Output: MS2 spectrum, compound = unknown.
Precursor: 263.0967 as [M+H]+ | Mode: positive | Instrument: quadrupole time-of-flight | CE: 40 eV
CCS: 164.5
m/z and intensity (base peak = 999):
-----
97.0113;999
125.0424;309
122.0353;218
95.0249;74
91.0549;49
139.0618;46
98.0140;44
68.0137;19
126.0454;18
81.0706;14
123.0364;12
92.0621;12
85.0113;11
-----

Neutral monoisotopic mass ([M+H]+): 263.0967 - 1.0073 = 262.0894 Da
Of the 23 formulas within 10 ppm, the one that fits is C12H14N4OS (+2.3 ppm, RDBE 8).
Product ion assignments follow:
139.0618 C5H7N4O+, loss of C7H8S
125.0424 C7H9S+, loss of C5H6N4O
122.0353 C5H4N3O+, loss of C7H11NS
97.0113 C5H5S+, loss of C7H10N4O
Observed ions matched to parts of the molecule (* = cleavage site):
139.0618 *NC(=O)c1cncnc1N
125.0424 *C(CC)c1cccs1
122.0353 *C(=O)c1cncnc1N
97.0113 *C(*)c1cccs1
The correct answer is 4-amino-N-[1-(thiophen-2-yl)propyl]pyrimidine-5-carboxamide, C12H14N4OS, SMILES CCC(NC(=O)c1cncnc1N)c1cccs1.
